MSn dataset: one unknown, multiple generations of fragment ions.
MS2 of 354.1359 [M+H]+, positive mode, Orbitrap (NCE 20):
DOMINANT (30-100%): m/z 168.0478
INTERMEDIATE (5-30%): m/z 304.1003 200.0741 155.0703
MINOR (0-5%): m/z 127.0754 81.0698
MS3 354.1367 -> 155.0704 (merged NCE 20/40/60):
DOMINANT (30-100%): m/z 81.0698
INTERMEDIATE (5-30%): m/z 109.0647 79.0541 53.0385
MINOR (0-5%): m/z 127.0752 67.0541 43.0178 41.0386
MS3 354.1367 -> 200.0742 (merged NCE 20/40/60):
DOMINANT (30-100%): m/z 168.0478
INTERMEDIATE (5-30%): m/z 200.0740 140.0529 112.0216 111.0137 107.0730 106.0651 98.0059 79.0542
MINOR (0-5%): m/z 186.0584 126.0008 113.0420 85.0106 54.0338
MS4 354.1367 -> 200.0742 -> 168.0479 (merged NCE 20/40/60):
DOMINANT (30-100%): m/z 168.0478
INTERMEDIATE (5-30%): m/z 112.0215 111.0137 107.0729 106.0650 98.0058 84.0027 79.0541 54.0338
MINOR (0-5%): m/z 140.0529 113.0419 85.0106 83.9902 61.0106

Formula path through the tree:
C17H24NO5S+ -(C9H13NO2S)-> C8H11O3+
C17H24NO5S+ -(C8H10O3)-> C9H14NO2S+ -(CH4O)-> C8H10NOS+
FORMULA	C17H23NO5S
CLASS	Thiophenes / Thiophene carboxylic acids and derivatives
SMILES	CCCc1cc(C(=O)OC)c(NC(=O)C2CCCCC2C(=O)O)s1
